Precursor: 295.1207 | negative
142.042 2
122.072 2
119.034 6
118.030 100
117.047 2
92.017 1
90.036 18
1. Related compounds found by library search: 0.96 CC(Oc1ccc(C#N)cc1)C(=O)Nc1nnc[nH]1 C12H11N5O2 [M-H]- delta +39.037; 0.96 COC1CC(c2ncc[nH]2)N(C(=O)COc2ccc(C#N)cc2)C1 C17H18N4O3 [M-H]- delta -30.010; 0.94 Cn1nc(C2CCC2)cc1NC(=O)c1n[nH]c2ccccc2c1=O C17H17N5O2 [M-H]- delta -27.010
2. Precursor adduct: [M-H]-
3. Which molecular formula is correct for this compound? C16H16N4O2
4. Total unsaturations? 11
5. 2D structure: c1cc(OC(C)C(=O)Nc2cc(C3CC3)n[nH]2)ccc1C#N
6. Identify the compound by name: 2-(4-cyanophenoxy)-N-(3-cyclopropyl-1H-pyrazol-5-yl)propanamide
7. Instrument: Bruker timsTOF Pro 2
8. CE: 60 eV
9. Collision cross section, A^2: 177.2
